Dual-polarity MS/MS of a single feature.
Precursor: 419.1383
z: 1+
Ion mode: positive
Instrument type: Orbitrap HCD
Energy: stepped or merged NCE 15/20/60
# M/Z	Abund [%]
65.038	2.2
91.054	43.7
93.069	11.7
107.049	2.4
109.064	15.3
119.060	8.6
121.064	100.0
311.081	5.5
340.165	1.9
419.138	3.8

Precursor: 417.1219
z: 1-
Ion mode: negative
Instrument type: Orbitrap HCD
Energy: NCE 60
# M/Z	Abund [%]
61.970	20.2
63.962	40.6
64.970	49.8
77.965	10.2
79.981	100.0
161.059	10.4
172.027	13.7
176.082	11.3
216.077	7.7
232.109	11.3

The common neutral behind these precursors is 418.1310 from 419.1383 as [M+H]+, 418.1292 from 417.1219 as [M-H]-.
Q: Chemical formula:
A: C19H22N4O5S
Q: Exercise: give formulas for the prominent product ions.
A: from the [M+H]+ precursor, 121.064 C8H9O+; 119.060 C7H7N2+; 109.064 C7H9O+; 93.069 C7H9+; 91.054 C7H7+
Q: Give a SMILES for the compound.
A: COc1ccccc1CNS(=O)(=O)c1cc(-c2[nH]ncc2C(=O)N(C)C)oc1C
Q: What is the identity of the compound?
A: 5-(4-{[(2-METHOXYPHENYL)METHYL]SULFAMOYL}-5-METHYLFURAN-2-YL)-N,N-DIMETHYL-1H-PYRAZOLE-4-CARBOXAMIDE
